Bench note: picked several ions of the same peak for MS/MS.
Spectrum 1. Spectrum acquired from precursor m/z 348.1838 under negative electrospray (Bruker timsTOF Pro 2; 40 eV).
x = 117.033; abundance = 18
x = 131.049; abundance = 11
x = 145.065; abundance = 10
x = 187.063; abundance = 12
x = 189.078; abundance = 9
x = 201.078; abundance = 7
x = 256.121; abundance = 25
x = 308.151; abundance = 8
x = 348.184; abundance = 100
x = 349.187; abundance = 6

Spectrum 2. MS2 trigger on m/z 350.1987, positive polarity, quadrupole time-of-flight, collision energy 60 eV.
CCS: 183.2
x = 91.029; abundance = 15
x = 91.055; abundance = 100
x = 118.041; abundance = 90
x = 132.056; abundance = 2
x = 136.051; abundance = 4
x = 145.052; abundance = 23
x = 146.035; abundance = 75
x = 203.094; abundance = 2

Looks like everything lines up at 349.1911 from 348.1838 as [M-H]-, 349.1914 from 350.1987 as [M+H]+ neutral.
Q: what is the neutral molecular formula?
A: C20H23N5O
Q: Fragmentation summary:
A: from the [M+H]+ precursor, 146.035 C7H4N3O+; 145.052 C7H5N4+; 118.041 C6H4N3+; 91.055 C7H7+
Q: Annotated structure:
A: n1cc(C(=O)N2CCCN(Cc3ccccc3)CC2C)c2[nH]cnc2c1
